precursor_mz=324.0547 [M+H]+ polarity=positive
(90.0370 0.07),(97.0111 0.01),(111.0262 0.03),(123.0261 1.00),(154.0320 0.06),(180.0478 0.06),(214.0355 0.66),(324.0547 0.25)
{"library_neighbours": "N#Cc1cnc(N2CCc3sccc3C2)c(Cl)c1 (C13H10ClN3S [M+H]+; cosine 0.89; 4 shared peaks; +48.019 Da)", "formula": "C15H17NOS3", "rdbe": "8", "smiles": "O=C(Cc1cccs1)N1CCSC(c2cccs2)CC1", "instrument": "Orbitrap ID-X", "collision_energy": "NCE 15%"}
